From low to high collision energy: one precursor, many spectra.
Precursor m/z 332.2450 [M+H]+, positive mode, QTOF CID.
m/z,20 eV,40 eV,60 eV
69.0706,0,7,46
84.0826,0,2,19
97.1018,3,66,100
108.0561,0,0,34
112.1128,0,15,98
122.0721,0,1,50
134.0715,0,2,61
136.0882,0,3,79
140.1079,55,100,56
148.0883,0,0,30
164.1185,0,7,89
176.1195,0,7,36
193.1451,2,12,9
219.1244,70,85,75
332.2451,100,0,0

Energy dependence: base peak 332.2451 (C18H30N5O+) at low CE -> 97.1018 (C7H13+) at high CE.
Question: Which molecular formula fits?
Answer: C18H29N5O
Question: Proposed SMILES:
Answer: CC1CCCC(C)N1C(=O)N1CCCC(c2nncn2C2CC2)C1
